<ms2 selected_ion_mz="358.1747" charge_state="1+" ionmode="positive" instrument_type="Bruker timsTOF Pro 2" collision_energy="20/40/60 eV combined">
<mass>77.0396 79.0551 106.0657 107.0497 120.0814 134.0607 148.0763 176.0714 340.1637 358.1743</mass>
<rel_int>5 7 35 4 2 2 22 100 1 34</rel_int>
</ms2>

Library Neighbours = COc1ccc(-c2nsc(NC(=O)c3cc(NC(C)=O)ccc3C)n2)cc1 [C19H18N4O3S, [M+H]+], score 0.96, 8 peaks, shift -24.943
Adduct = [M+H]+
Neutral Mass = 357.1664
Formula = C17H22F3N3O2
Fragments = 176.0714 C10H10NO2+
Smiles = c1cc(C)c(C(=O)NCC2CCN(CC(F)(F)F)C2)cc1NC(C)=O
Name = 5-acetamido-2-methyl-N-{[1-(2,2,2-trifluoroethyl)pyrrolidin-3-yl]methyl}benzamide
